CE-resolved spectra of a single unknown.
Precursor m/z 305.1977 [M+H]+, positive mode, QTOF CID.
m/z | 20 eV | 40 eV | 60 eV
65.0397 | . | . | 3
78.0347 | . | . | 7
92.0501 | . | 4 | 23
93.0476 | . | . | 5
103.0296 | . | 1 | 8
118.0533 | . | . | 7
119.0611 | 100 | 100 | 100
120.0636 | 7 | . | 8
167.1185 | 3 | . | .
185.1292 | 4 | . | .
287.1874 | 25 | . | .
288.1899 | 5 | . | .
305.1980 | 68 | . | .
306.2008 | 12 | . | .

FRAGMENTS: 287.1874 C16H23N4O+, 119.0611 C7H7N2+, 92.0501 C6H6N+
FORMULA: C16H24N4O2
SMILES: CN(C)C(=O)CC1(O)CCCN(Cc2cc(C#N)n(C)c2)C1
